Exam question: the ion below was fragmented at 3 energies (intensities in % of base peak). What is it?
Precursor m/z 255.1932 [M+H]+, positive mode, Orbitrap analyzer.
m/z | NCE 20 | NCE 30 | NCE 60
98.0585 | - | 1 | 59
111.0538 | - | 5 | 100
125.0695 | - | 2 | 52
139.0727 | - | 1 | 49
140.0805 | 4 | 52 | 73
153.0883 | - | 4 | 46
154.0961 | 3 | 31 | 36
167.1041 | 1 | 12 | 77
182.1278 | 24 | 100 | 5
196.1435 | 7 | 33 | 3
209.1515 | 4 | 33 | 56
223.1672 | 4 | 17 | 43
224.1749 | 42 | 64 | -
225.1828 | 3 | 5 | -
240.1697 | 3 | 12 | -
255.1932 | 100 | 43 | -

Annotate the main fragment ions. 240.1697 C10H20N6O+; 224.1749 C10H20N6+; 223.1672 C10H19N6+; 209.1515 C9H17N6+; 167.1041 C6H11N6+; 154.0961 C5H10N6+; 153.0883 C5H9N6+; 140.0805 C4H8N6+
Q: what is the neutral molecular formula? C11H22N6O
Any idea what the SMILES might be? CCCNc1nc(NCCC)nc(N(C)OC)n1
